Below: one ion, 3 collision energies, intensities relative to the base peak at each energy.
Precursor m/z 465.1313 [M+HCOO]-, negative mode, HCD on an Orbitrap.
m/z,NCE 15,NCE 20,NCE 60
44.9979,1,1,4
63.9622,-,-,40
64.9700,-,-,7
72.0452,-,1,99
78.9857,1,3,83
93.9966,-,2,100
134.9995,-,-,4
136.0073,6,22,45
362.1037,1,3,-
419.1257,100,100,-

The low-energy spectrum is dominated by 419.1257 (C18H22F3N2O4S-), the high-energy spectrum by 93.9966 (CH4NO2S-).
{"fragments": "419.1257 C18H22F3N2O4S-, 136.0073 C3H6NO3S-, 93.9966 CH4NO2S-, 78.9857 CH3O2S-, 72.0452 C3H6NO-, 63.9622 O2S-", "formula": "C18H23F3N2O4S", "smiles": "CNC(=O)CS(=O)(=O)C1CCN(C(=O)CCc2ccc(C(F)(F)F)cc2)CC1"}
